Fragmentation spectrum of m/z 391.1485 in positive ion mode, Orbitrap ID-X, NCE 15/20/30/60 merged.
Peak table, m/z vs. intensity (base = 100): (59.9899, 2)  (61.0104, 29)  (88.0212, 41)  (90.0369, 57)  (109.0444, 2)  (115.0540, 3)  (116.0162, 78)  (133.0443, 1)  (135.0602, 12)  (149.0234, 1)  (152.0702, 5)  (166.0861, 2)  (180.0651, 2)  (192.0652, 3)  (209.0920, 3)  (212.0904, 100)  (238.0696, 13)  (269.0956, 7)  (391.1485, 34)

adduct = [M+H]+
neutral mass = 390.1413
formula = C20H23FN2O3S
fragments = 212.0904 C11H15FNS+, 116.0162 C4H6NOS+, 90.0369 C3H8NS+, 88.0212 C3H6NS+, 61.0104 C2H5S+
name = N-(3,4-dimethoxyphenyl)-7-(2-fluorophenyl)-1,4-thiazepane-4-carboxamide
smiles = COc1ccc(NC(=O)N2CCSC(c3ccccc3F)CC2)cc1OC
